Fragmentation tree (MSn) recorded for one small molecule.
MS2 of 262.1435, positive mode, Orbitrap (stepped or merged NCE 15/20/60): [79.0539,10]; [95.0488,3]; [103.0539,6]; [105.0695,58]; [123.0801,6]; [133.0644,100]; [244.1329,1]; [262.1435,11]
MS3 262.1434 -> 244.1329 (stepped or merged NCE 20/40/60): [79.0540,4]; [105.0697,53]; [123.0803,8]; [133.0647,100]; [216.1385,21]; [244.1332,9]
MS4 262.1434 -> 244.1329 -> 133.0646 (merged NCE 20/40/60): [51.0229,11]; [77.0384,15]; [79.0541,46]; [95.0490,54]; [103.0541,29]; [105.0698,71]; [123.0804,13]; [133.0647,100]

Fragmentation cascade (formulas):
C15H20NO3+ -(H2O)-> C15H18NO2+ -(C6H9NO)-> C9H9O+
1. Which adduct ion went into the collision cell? [M+H]+
2. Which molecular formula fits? C15H19NO3
3. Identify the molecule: 1-(2,3-DIMETHYLBENZOYL)PIPERIDINE-2-CARBOXYLIC ACID
4. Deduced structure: Cc1cccc(C(=O)N2CCCCC2C(=O)O)c1C
